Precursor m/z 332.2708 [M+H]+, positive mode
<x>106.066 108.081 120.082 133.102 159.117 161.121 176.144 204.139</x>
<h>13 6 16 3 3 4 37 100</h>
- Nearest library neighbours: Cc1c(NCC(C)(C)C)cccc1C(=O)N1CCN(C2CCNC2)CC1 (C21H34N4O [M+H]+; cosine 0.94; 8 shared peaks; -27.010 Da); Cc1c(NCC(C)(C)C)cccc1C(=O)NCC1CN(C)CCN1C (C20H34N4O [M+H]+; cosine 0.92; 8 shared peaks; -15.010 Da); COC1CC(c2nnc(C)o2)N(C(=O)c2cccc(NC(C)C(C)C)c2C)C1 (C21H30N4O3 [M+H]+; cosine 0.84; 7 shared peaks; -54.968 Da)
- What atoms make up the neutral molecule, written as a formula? C20H33N3O
- Compound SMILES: Cc1c(NCC(C)(C)C)cccc1C(=O)N1CCC(CN(C)C)C1
- Instrument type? Bruker timsTOF Pro 2
- Collision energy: 40 eV
- Collision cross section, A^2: 191.7
